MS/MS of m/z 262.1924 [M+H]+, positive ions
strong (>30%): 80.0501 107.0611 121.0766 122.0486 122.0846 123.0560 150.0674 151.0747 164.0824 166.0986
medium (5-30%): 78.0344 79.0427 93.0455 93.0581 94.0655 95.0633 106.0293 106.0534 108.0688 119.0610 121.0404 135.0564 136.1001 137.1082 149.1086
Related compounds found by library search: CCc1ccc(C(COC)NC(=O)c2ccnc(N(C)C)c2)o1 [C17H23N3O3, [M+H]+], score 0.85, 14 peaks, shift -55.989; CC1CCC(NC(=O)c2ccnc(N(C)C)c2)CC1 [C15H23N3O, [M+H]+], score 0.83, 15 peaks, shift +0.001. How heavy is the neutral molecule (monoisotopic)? 261.1841. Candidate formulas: C12H24FN3O2 (-0.5 ppm), C13H28NO2P (-2.5 ppm), C15H23N3O (+3.9 ppm), C8H20FN9 (+9.8 ppm); 6 CHNOPSFCl formulas within 10 ppm. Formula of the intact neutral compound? C15H23N3O. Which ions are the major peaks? 150.0674 C7H8N3O+; 122.0846 C7H10N2+; 122.0486 C6H6N2O+; 107.0611 C6H7N2+; 80.0501 C5H6N+. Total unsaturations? 6. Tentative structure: c1cnc(N(C)C)cc1C(=O)N1C(C)CCC1(C)C. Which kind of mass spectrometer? Bruker timsTOF Pro 2. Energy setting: 60 eV.
